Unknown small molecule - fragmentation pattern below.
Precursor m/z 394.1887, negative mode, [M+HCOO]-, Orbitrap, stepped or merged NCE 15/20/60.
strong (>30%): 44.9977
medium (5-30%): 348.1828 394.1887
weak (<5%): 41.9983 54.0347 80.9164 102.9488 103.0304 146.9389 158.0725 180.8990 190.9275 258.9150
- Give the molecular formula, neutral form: C20H23N5O
- Structure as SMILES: Cn1nc(-c2cccnc2)cc1CNC(=O)NCCCc1ccccc1
